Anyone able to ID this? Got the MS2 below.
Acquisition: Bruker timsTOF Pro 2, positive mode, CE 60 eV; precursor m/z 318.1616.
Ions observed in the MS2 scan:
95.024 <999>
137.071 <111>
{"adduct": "[M+H]+", "formula": "C17H20FN3O2", "rdbe": "9", "smiles": "CC(C)n1cnc(C(=O)N2CC(O)CC2c2ccc(F)cc2)c1"}
